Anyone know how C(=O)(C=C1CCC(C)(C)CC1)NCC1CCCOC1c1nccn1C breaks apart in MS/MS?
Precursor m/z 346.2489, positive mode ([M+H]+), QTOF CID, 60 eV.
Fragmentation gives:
MODERATE, 5-30%:
149.108 122.084 107.086 121.076 151.113 179.119
INTENSE, 30-100%:
167.119 81.070
CCS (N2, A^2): 193.2
